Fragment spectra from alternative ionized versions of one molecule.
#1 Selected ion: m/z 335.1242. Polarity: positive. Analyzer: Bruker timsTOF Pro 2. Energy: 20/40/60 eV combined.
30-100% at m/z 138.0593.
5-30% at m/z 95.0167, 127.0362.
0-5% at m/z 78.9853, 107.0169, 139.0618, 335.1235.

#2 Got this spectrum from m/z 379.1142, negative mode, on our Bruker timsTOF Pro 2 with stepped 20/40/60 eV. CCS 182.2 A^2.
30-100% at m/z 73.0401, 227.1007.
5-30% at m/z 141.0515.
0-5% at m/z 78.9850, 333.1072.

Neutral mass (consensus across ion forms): 334.1169 from 335.1242 as [M+H]+, 334.1160 from 379.1142 as [M+HCOO]-
{"formula": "C14H20F2N2O3S", "fragments": "from the [M+H]+ precursor, 138.0593 C4H12NO2S+, 127.0362 C7H5F2+, 95.0167 C2H7O2S+", "smiles": "CC(CNC(=O)N(C)CCS(C)(=O)=O)c1ccc(F)c(F)c1"}
